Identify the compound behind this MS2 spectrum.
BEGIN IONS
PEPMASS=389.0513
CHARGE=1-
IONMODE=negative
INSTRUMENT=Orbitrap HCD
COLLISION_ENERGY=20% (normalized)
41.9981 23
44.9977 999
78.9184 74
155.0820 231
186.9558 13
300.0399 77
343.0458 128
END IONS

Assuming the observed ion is [M+HCOO]-, M is 389.0513 - 44.9982 = 344.0531 Da.
Elemental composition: C14H18BrFN2O2, -1.4 ppm, RDBE 6.
Peak-by-peak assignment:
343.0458 C14H17BrFN2O2-, loss of formic acid from the adduct (CH2O2)
300.0399 C13H16BrFNO-, loss of C2H3NO3
155.0820 C7H11N2O2-, loss of C8H8BrFO2
78.9184 Br-, loss of C15H19FN2O4; bromide
Pieces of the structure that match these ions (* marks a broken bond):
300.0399 *CN(CC(C)C)C(=O)c1cc(F)cc(Br)c1C
155.0820 *C(=O)N(CC(N)=O)CC(C)C
Answer: 2-[1-(3-bromo-5-fluoro-2-methylphenyl)-N-(2-methylpropyl)formamido]acetamide; C14H18BrFN2O2; Cc1c(Br)cc(F)cc1C(=O)N(CC(N)=O)CC(C)C
